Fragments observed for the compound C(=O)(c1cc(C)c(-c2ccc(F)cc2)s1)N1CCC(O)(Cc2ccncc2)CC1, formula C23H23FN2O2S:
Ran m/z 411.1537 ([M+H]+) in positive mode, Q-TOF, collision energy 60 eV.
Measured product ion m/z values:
strong: 219.028, 94.066, 147.061
medium: 93.058, 191.034
weak: 146.053, 158.097, 143.074
CCS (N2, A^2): 211.4
